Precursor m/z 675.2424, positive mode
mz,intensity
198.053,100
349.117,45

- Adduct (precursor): [2M+Na]+
- Assigned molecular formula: C18H18N2O4
- Precursor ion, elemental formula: C36H36N4NaO8+
- Fragment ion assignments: 349.117 C18H18N2NaO4+, 198.053 C10H9NNaO2+
- Proposed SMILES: NC(=O)c1cccc(COC(=O)c2cc3c([nH]c2=O)CCCC3)c1
- Which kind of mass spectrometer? Bruker timsTOF Pro 2
- Collision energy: 60 eV
- Collision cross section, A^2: 256.9
